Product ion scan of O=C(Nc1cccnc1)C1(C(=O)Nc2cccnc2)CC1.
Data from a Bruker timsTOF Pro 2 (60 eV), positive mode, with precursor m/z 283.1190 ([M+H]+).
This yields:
# large (over 30%)
121.040 [C6H5N2O+]
# medium (5 to 30%)
93.045 [C5H5N2+]	78.035 [C5H4N+]
# small (up to 5%)
95.061 [C5H7N2+]	94.029 [C5H4NO+]
Collision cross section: 174.1
